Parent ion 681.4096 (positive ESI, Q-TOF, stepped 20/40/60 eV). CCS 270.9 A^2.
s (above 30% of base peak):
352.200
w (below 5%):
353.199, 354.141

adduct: [2M+Na]+
formula: C19H27N3O2
